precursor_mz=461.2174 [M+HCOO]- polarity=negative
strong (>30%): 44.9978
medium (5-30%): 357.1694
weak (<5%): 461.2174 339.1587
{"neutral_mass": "416.2199", "candidate_formulas": "C19H39Cl2FN2S (-0.7 ppm), C17H35ClF2N4OS (+0.9 ppm), C24H32O6 (-1.7 ppm), C12H30ClFN10O3 (+4.1 ppm); 51 CHNOPSFCl formulas within 5 ppm", "formula": "C24H32O6", "precursor_ion": "C25H33O8-", "fragments": "357.1694 C21H25O5-; 339.1587 C21H23O4-", "name": "Desonide", "smiles": "CC1(C)OC2CC3C4CCC5=CC(=O)C=CC5(C)C4C(O)CC3(C)C2(C(=O)CO)O1", "instrument": "Orbitrap ID-X", "collision_energy": "merged NCE 20/30/60"}
